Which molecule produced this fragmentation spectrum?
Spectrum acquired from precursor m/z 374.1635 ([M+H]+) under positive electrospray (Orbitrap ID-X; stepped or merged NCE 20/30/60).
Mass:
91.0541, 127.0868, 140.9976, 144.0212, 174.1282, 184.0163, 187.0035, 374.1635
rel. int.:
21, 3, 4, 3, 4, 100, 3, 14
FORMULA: C20H24ClN3O2
GROUPS: amide; methoxy; tertiary amine; aniline nitrogen; benzene ring; piperidine; aryl chloride
SMILES: COc1cc(N)c(Cl)cc1C(=O)NC1CCN(Cc2ccccc2)CC1
NAME: Clebopride
